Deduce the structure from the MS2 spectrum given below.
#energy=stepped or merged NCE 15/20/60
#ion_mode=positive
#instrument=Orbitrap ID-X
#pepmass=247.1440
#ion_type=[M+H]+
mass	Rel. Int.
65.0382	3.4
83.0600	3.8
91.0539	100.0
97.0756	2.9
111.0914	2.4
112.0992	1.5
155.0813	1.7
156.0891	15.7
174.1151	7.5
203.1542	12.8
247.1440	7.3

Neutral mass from [M+H]+: 247.1440 - 1.0073 = 246.1367 Da.
5 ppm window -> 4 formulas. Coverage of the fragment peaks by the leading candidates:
C14H18N2O2 -0.4 ppm, 100%
C9H19ClN6 +3.1 ppm, 9%
C7H18N8S -3.2 ppm, 75%
m/z 203.1542 -> C13H19N2+ (from C14H18N2O2); no match within C7H18N8S.
C14H18N2O2 (-0.4 ppm, RDBE 7) gives the best fit to the product ions.
Interpretation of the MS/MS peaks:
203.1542 C13H19N2+, loss of carbon dioxide (CO2)
174.1151 C11H14N2+, loss of C3H5O2
156.0891 C7H12N2O2+, loss of C7H7
91.0539 C7H7+, loss of C7H12N2O2; benzyl/tropylium
83.0600 C4H7N2+, loss of C10H12O2
65.0382 C5H5+, loss of C9H14N2O2
Assign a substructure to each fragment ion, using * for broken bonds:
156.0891 *OC(=O)N1CCNC2(CC2)C1
91.0539 *Cc1ccccc1
The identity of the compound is O=C(OCc1ccccc1)N1CCNC2(CC2)C1, formula C14H18N2O2.
Closely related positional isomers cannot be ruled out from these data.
